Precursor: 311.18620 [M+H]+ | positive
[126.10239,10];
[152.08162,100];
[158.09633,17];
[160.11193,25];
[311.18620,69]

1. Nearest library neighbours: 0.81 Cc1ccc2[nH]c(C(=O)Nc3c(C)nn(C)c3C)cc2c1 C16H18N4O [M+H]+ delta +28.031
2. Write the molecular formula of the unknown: C18H22N4O
3. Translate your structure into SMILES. CCc1cc(NC(=O)C(C)c2cn(C)c3ccccc23)n(C)n1
4. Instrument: Orbitrap ID-X
5. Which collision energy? NCE 20%
